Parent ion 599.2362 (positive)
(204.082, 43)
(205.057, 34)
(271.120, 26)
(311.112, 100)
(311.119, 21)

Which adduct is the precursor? [2M+Na]+. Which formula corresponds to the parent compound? C14H16N4O3. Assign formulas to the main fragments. 311.112 C14H16N4NaO3+. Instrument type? Bruker timsTOF Pro 2. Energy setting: 60 eV. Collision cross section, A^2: 221.4.
